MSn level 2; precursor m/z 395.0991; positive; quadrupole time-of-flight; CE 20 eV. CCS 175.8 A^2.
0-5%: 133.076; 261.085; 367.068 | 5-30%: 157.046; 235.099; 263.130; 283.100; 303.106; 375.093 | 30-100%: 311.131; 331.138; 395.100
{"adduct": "[M+H]+", "formula": "C17H16F2N4O3S", "smiles": "CCn1c(-c2ccccn2)nnc1S(=O)(=O)Cc1cccc(OC(F)F)c1"}
